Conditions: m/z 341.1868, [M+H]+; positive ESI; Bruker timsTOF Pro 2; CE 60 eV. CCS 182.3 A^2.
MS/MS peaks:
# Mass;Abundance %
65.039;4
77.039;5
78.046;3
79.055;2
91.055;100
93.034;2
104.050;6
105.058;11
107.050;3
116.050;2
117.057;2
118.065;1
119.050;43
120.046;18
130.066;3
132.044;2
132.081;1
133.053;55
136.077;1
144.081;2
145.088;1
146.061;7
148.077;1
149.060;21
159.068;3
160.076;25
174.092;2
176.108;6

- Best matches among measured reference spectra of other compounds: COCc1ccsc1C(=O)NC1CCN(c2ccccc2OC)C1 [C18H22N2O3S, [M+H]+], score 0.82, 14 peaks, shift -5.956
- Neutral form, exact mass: 340.1787
- MolecularFormula: C20H24N2O3
- Identify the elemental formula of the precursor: C20H25N2O3+
- Formula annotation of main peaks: 160.076 C10H10NO+, 149.060 C9H9O2+, 146.061 C9H8NO+, 133.053 C8H7NO+, 120.046 C7H6NO+, 119.050 C8H7O+, 105.058 C7H7N+, 91.055 C7H7+
- Fingerprint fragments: 91.055 = benzyl/tropylium, 77.039 = phenyl
- Which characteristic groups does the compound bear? amide, methoxy, aniline nitrogen, benzene ring, pyrrolidine
- SMILES: COCc1ccccc1C(=O)NC1CCN(c2ccccc2OC)C1
